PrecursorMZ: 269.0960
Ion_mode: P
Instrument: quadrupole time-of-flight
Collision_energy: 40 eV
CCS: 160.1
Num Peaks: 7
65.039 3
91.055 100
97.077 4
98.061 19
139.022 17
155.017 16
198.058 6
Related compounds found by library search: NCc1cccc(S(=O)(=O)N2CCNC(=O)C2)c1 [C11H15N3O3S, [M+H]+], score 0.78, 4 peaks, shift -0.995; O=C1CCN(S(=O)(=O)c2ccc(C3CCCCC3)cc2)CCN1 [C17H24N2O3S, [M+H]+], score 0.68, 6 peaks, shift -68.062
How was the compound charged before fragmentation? [M+H]+
Provide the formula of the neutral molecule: C12H16N2O3S
Annotated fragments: 198.058 C9H12NO2S+; 155.017 C7H7O2S+; 139.022 C7H7OS+; 98.061 C5H8NO+; 97.077 C5H9N2+; 91.055 C7H7+
Any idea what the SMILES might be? Cc1ccc(S(=O)(=O)N2CCNC(=O)CC2)cc1
